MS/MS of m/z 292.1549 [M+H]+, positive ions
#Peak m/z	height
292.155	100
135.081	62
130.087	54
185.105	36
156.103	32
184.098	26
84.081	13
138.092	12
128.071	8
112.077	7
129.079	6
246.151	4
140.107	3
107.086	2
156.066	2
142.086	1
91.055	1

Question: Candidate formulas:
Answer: C16H21NO4 (+1.9 ppm), C13H22FNO5 (-2.0 ppm), C14H18FN5O (-6.6 ppm); 17 CHNOPSFCl formulas within 10 ppm
Question: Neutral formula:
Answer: C16H21NO4
Question: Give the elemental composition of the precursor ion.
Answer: C16H22NO4+
Question: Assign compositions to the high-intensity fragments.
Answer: 185.105 C9H15NO3+, 135.081 C9H11O+, 130.087 C6H12NO2+
Question: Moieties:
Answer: carboxylic acid; amide; benzene ring; pyrrolidine
Question: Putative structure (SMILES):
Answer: O(c1cccc(C)c1)C(C)C(=O)N1CCC(C)(C(=O)O)C1
Question: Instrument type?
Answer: Bruker timsTOF Pro 2
Question: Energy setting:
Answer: 20 eV
Question: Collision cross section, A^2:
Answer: 169.6
